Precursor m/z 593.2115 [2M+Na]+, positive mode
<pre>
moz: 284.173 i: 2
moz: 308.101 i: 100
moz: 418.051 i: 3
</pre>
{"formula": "C15H15N3O3", "instrument": "Bruker timsTOF Pro 2", "collision_energy": "20/40/60 eV combined", "ccs": "253.0"}
